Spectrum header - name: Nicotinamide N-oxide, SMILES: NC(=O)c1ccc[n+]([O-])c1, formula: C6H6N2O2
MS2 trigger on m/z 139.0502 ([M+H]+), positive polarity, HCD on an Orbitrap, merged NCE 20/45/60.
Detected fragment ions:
strong (>30%): 139.050 [C6H7N2O2+] 106.029 [C6H4NO+] 79.041 [C5H5N+]
medium (5-30%): 96.044 [C5H6NO+] 95.036 [C5H5NO+] 78.034 [C5H4N+]
weak (<5%): 52.031
